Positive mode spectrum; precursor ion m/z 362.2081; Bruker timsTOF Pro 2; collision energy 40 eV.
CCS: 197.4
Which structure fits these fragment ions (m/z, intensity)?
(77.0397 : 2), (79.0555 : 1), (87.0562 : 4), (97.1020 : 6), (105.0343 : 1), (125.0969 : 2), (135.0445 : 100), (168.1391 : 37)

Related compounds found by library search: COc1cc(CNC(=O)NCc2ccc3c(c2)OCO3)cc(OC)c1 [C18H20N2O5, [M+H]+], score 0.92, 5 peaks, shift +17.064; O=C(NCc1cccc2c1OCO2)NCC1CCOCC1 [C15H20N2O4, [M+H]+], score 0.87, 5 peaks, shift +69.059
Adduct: [M+H]+
Formula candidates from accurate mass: C11H29ClFN7O3 (+1.1 ppm), C12H24F5N7 (-1.4 ppm), C19H27N3O4 (+1.8 ppm); 37 CHNOPSFCl formulas within 10 ppm
Anyone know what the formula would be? C19H27N3O4
Main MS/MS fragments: 168.1391 C10H18NO+; 135.0445 C8H7O2+; 97.1020 C7H13+; 87.0562 C3H7N2O+
Substructures: amide, urea, benzene ring
Inferred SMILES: O=C(CC1CCCCC1)NCCNC(=O)NCc1ccc2c(c1)OCO2
